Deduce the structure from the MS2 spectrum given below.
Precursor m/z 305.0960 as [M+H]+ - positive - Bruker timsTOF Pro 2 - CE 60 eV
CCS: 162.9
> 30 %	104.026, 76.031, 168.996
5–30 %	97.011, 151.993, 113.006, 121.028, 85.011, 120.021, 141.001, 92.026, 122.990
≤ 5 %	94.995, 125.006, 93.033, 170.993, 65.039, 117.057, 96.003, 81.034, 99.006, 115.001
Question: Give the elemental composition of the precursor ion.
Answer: C15H17N2O3S+
Question: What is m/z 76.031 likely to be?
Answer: C6H4+
Question: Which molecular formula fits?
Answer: C15H16N2O3S
Question: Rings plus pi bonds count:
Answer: 9
Question: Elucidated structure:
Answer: CCS(=O)(=O)c1ccccc1C(=O)N(C)c1ccccn1
Question: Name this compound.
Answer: 2-(ethanesulfonyl)-N-methyl-N-(pyridin-2-yl)benzamide
